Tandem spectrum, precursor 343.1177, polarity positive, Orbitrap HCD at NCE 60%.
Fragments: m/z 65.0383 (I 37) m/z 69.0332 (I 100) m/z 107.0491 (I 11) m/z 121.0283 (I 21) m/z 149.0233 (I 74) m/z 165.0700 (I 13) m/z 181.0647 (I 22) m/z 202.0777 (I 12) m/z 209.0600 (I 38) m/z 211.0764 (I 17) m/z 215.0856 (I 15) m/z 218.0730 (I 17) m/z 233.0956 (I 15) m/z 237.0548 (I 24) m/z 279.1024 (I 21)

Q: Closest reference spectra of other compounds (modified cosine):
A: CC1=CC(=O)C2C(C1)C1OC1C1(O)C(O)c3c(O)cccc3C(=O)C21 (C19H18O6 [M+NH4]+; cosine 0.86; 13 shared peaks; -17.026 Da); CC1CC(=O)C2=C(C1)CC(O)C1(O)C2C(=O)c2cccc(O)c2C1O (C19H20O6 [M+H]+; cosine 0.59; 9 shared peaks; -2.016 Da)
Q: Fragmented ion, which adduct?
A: [M+H-H2O]+
Q: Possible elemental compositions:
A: C19H20O7 (+0.2 ppm), C15H17ClN8O (-1.1 ppm), C12H26ClN2O6P (-2.0 ppm), C16H21FO8 (-2.9 ppm); 53 CHNOPSFCl formulas within 5 ppm
Q: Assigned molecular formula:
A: C19H20O7
Q: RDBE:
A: 10
Q: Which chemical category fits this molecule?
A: Benzenoids / Tetralins
Q: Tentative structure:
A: CC1CC(=O)C2C(O)(C1)CC(O)C13OC21C(=O)c1cccc(O)c1C3O
